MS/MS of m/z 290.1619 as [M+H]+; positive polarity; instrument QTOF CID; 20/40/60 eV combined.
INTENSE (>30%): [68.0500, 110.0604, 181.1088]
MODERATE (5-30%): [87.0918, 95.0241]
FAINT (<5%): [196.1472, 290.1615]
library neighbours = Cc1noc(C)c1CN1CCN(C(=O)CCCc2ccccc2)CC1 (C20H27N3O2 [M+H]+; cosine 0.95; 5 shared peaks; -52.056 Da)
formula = C14H19N5O2
precursor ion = C14H20N5O2+
fragments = 181.1088 C8H13N4O+, 110.0604 C6H8NO+, 95.0241 C4H3N2O+, 87.0918 C4H11N2+, 68.0500 C4H6N+
rdbe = 8
smiles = Cc1noc(C)c1CN1CCN(C(=O)c2cn[nH]c2)CC1
